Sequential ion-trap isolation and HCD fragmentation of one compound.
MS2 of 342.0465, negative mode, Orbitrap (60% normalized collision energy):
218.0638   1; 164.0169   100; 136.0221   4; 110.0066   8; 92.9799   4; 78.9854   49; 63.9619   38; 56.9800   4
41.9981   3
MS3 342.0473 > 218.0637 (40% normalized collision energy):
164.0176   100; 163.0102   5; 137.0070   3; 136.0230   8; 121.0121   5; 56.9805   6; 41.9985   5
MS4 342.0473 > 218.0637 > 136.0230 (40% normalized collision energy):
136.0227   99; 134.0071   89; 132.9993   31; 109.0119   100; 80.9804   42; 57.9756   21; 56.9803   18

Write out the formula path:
C14H16NO5S2- -(C2H4O4S)-> C12H12NOS-
ADDUCT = [M-H]-
FORMULA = C14H17NO5S2
SMILES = CS(=O)(=O)c1ccc(CNC(=O)C2(C(=O)O)CC=CCC2)s1
